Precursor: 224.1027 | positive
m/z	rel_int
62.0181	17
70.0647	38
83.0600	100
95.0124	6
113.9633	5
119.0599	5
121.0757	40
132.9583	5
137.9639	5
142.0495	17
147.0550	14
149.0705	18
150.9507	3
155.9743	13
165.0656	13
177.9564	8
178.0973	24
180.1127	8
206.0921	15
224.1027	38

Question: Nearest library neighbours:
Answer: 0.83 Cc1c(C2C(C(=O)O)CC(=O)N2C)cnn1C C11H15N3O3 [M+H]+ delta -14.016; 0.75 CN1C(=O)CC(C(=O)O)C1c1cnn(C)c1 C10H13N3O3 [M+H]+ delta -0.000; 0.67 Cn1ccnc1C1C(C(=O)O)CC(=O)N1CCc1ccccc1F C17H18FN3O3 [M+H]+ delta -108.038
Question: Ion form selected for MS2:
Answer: [M+H]+
Question: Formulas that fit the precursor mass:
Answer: C8H15F2N3S (-0.2 ppm), C10H13N3O3 (-1.2 ppm), C5H14ClN7O (+2.6 ppm)
Question: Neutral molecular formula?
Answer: C10H13N3O3
Question: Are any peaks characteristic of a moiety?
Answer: 70.0647 = pyrrolinium (proline/pyrrolidine immonium)
Question: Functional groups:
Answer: carboxylic acid; lactam; pyrazole
Question: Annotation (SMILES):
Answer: CN1C(=O)CC(C(=O)O)C1c1ccnn1C
Question: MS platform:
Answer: Orbitrap ID-X
Question: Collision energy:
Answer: 30% (normalized)
